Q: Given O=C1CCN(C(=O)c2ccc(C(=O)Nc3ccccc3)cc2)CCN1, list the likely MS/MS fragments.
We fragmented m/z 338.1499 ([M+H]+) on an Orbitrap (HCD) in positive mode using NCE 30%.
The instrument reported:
224.0707 <100.0>
97.0760 <14.5>
267.1130 <6.7>
98.0600 <4.8>
245.0922 <4.7>
266.1289 <3.6>
